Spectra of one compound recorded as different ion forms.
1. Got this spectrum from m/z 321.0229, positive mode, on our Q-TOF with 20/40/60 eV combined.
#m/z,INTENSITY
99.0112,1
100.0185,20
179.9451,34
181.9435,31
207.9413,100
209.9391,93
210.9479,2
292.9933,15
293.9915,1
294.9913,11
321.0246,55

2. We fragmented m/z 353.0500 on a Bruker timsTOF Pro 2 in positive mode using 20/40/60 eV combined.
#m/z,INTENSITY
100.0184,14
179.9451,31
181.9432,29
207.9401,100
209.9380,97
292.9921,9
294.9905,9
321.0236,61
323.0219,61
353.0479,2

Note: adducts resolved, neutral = 352.0418 from 321.0229 as [M+H-CH3OH]+, 352.0427 from 353.0500 as [M+H]+.
FORMULA	C15H17BrN2O3
FRAGMENTS	from the [M+H]+ precursor, 321.0236 C14H14BrN2O2+; 292.9921 C12H10BrN2O2+; 207.9401 C8H3BrNO+; 179.9451 C7H3BrN+; 100.0184 C7H2N+
SMILES	COCCC1COCCN1C(=O)c1cccc(C#N)c1Br
